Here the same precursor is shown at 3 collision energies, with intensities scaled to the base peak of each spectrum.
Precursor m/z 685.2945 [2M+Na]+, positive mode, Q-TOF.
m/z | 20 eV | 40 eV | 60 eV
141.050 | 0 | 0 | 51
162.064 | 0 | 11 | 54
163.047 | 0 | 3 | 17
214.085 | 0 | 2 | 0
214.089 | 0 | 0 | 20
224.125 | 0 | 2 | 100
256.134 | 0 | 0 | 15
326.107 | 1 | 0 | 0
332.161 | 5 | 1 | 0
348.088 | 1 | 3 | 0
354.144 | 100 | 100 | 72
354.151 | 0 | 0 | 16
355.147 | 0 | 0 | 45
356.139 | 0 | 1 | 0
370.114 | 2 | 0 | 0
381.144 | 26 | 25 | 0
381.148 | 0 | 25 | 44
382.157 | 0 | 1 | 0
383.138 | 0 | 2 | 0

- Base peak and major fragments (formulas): 162.064 C6H9N3NaO+
- Which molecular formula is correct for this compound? C17H21N3O4
- Best-matching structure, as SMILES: c1c(OC)cccc1C(C)(CC(=O)O)NC(=O)C(C)n1cccn1
